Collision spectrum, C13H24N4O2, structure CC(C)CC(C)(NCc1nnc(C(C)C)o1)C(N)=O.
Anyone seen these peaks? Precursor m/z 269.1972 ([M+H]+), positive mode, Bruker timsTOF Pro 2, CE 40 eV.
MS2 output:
|m/z|Relative|annotation|
|:-:|:-:|:-:|
|86.0604|2|C4H8NO+|
|100.1123|100|C6H14N+|
|101.0713|18|C4H9N2O+|
|112.1123|46|C7H14N+|
|113.0714|33|C5H9N2O+|
|122.0843|2|C7H10N2+|
|128.1075|3|C7H14NO+|
|137.1079|14|C8H13N2+|
Collision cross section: 167.4
